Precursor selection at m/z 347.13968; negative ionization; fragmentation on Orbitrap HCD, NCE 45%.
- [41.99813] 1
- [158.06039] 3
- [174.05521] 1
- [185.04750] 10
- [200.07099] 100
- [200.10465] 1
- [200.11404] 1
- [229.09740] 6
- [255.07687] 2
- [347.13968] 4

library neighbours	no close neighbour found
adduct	[M-H]-
candidate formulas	C21H20N2O3 (-1.3 ppm), C16H29ClN2S2 (+2.6 ppm), C15H25ClF4O2 (-2.8 ppm), C21H23ClF2 (+3.8 ppm), C9H23F2N6O4P (-4.9 ppm); 32 CHNOPSFCl formulas within 5 ppm
formula	C21H20N2O3
fragments	229.09740 C13H13N2O2-, 200.07099 C12H10NO2-, 185.04750 C11H7NO2-, 158.06039 C10H8NO-
smiles	COC(=O)c1ccc2[nH]c3c(c2c1)CCN(C(=O)Cc1ccccc1)C3
